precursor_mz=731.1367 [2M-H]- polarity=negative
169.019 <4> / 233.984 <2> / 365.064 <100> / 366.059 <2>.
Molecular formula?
C16H18N2O4S2
SMILES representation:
c1ccc(S(=O)(=O)Nc2ccc3c(c2)CCC3)cc1S(=O)(=O)NC
Instrument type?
Bruker timsTOF Pro 2
CE:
stepped 20/40/60 eV
CCS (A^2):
254.6
